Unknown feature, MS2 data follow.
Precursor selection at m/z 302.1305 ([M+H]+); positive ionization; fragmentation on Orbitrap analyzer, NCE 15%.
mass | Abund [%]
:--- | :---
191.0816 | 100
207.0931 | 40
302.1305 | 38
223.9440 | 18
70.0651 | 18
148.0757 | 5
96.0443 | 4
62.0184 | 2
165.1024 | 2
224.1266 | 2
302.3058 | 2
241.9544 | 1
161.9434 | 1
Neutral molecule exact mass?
301.1227
Formula, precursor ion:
C16H17FN3O2+
What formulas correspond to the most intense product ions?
207.0931 C11H12FN2O+, 191.0816 C10H11N2O2+, 70.0651 C4H8N+
Interpret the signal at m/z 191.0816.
C10H11N2O2+
Single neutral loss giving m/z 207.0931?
C5H5NO
Indicative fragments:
70.0651 = pyrrolinium (proline/pyrrolidine immonium)
Chemical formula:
C16H16FN3O2
Calculate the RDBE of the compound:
10
Can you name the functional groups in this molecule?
urea; benzene ring; pyridine; pyrrolidine; aryl fluoride
Assigned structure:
O=C(Nc1ccc(F)cc1)N1CCC(Oc2ccccn2)C1
Name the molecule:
N-(4-fluorophenyl)-3-(pyridin-2-yloxy)pyrrolidine-1-carboxamide
